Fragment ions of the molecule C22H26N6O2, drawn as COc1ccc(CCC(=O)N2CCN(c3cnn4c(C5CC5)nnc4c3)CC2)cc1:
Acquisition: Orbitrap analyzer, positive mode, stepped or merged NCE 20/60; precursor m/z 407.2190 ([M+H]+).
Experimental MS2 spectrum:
dominant (over 30%): 407.2187 / 121.0646. intermediate (5 to 30%): 188.0931 / 202.1088 / 218.1403 / 70.0648 / 245.1512. minor (up to 5%): 175.0980 / 174.0900.
